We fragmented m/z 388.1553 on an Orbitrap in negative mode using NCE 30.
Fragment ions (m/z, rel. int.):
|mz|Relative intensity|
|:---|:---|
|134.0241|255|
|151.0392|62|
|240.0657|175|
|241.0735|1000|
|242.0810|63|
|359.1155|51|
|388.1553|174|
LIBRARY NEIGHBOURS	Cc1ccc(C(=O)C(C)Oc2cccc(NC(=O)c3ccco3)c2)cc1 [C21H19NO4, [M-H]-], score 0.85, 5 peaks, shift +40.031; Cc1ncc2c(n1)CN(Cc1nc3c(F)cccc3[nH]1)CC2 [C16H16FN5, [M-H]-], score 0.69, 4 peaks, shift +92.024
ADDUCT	[M-H]-
NEUTRAL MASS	389.1627
FORMULA	C24H23NO4
SMILES	CCC(Oc1cccc(NC(=O)c2cccc(OC)c2)c1)C(=O)c1ccccc1
NAME	N-[3-(1-benzoylpropoxy)phenyl]-3-methoxybenzamide
